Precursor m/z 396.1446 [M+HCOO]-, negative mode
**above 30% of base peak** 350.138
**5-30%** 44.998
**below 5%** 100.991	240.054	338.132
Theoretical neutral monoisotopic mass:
351.1462
Which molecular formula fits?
C16H22ClN5O2
Loss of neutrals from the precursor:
CH2O2 (formic acid from the adduct) to 350.138
Moieties:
amide; alcohol; pyrazole; aryl chloride
Proposed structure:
Cc1cc(CC(=O)NC2CC(Cn3cc(Cl)cn3)CC2O)n(C)n1
Instrument:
Orbitrap ID-X
Energy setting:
NCE 15%
